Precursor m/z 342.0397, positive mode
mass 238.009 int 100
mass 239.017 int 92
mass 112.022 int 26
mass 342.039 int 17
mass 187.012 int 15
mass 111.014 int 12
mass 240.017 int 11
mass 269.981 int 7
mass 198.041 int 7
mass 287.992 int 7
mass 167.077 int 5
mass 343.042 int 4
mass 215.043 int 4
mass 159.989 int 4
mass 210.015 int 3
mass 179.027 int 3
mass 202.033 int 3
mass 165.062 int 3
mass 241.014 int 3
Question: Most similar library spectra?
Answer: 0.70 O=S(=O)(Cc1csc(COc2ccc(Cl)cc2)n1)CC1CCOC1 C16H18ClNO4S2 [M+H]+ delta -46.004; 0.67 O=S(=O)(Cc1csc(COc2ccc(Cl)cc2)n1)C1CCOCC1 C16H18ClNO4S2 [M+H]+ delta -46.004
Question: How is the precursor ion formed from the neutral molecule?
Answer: [M+H]+
Question: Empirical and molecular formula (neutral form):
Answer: C15H16ClNO2S2
Question: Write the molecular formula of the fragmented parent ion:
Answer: C15H17ClNO2S2+
Question: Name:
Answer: 2-[(4-chlorophenoxy)methyl]-4-(cyclopropylmethanesulfinylmethyl)-1,3-thiazole
Question: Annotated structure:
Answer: O=S(Cc1csc(COc2ccc(Cl)cc2)n1)CC1CC1
Question: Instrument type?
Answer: Bruker timsTOF Pro 2
Question: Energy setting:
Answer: 20 eV
Question: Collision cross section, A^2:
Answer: 247.8
